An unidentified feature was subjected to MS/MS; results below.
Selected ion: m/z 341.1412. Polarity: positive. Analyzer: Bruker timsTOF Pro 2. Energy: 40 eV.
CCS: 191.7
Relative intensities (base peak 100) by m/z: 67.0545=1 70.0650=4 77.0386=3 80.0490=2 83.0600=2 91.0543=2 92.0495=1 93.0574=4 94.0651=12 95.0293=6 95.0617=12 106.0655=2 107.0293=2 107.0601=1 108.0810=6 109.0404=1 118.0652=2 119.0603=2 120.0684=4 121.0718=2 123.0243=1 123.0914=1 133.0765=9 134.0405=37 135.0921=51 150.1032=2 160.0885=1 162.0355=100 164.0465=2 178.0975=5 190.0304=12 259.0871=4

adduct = [M+H]+
neutral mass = 340.1336
precursor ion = C18H18FN4O2+
fragments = 162.0355 C9H5FNO+, 135.0921 C8H11N2+, 134.0405 C8H5FN+
diagnostic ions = 77.0386 = phenyl; 70.0650 = pyrrolinium (proline/pyrrolidine immonium)
formula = C18H17FN4O2
rdbe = 12
groups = amide; benzene ring; pyrrolidine; pyrazole; aryl fluoride
smiles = c1(-c2cccc(F)c2)cc(C(=O)N2CCCC2c2cnn(C)c2)on1
